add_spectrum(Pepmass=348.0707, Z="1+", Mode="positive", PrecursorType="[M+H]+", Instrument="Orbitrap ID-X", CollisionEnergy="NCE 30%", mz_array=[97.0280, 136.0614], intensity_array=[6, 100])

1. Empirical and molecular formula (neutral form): C10H14N5O7P
2. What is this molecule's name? 5'-adenylic acid
3. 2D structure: Nc1ncnc2c1ncn2C1OC(COP(=O)(O)O)C(O)C1O
4. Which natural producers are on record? Homo sapiens, Caenorhabditis elegans, Phaseolus vulgaris, among others
